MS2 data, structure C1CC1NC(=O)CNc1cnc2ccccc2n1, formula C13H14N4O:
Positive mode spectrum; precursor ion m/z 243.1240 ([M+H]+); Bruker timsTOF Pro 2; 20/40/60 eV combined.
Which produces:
Mass,Abund
75.024,2.2
102.035,29.2
120.045,2.4
129.046,52.7
130.044,7.2
131.061,9.2
158.072,100.0
186.067,31.4
Collision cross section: 155.5
